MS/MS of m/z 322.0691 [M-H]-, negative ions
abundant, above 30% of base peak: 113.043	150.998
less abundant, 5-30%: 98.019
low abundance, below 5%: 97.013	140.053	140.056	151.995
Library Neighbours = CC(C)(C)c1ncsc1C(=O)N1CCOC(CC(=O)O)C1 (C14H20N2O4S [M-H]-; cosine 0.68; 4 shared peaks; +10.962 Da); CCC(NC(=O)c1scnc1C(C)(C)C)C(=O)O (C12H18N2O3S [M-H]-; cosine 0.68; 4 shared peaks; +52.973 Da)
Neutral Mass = 323.0762
Formula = C14H17N3O2S2
Precursor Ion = C14H16N3O2S2-
Smiles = CC(C)(C)c1ncsc1C(=O)Nc1nc2c(s1)COCC2
Name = 4-tert-butyl-N-{4H,6H,7H-pyrano[4,3-d][1,3]thiazol-2-yl}-1,3-thiazole-5-carboxamide
Instrument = Bruker timsTOF Pro 2
Collision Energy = 60 eV
Ccs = 180.4
